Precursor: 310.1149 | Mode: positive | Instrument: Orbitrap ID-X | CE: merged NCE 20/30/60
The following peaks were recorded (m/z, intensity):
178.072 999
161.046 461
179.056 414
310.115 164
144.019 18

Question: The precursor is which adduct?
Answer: [M+H]+
Question: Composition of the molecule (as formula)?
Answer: C12H15N5O5
Question: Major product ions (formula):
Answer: 178.072 C7H8N5O+; 161.046 C7H5N4O+
Question: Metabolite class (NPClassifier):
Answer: Carbohydrates > Nucleosides > Purine nucleos(t)ides
Question: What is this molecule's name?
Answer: sangivamycin
Question: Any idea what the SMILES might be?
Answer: NC(=O)c1cn(C2OC(CO)C(O)C2O)c2ncnc(N)c12
